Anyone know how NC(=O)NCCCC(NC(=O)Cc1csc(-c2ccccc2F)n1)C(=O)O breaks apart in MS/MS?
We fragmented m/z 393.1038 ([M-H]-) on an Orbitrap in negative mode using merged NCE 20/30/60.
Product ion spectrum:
Large (30-100%): m/z 131.081 [C5H11N2O2-] 174.087 [C6H12N3O3-]
Medium (5-30%): m/z 350.096 [C16H17FN3O3S-]
Small (0-5%): m/z 41.998 [CNO-] 157.061 [C6H9N2O3-] 393.102 [C17H18FN4O4S-]
